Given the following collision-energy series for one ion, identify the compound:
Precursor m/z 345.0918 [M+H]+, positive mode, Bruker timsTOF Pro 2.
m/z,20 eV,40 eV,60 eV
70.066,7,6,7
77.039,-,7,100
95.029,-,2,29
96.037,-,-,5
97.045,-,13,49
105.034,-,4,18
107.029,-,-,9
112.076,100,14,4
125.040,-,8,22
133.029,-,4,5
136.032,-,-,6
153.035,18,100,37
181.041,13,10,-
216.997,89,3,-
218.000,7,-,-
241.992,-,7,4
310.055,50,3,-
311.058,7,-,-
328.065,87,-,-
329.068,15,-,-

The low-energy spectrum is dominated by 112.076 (C6H10NO+), the high-energy spectrum by 77.039 (C6H5+).
Fragments	328.065 C14H15FNO5S+, 310.055 C14H13FNO4S+, 216.997 C8H6FO4S+, 153.035 C8H6FO2+, 125.040 C7H6FO+, 112.076 C6H10NO+, 105.034 C7H5O+, 97.045 C6H6F+
Formula	C14H17FN2O5S
Smiles	Cc1cc(S(=O)(=O)NCC2(CC(N)=O)CC2)cc(C(=O)O)c1F
